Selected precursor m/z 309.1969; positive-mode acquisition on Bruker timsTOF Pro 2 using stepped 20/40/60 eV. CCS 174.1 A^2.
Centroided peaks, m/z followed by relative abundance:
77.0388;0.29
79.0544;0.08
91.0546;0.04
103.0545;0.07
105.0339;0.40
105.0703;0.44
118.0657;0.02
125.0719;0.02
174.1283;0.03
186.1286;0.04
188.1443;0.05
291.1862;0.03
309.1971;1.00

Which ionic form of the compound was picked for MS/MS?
[M+H]+
Identify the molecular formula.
C20H24N2O
What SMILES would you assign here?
O=C(NCC1CCN(CCc2ccccc2)C1)c1ccccc1
Name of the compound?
N-{[1-(2-phenylethyl)pyrrolidin-3-yl]methyl}benzamide
